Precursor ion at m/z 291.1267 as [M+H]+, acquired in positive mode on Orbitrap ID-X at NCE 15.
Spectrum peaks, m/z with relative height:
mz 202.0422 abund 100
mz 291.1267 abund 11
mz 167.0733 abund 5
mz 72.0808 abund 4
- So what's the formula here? C16H19ClN2O
- Chemotaxonomic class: Benzenoids > Benzene and substituted derivatives > Benzylethers
- Annotated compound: carbinoxamine
- Resolved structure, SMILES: CN(C)CCOC(c1ccc(Cl)cc1)c1ccccn1
